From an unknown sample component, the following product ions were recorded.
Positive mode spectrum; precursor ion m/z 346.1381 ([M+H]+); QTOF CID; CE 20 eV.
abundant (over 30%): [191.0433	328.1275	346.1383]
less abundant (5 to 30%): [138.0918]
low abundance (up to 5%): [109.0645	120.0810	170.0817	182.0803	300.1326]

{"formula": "C15H18F3N3O3", "smiles": "Cc1nn(CC(F)(F)F)cc1C(=O)N1CCC2(CC1)CC2C(=O)O"}
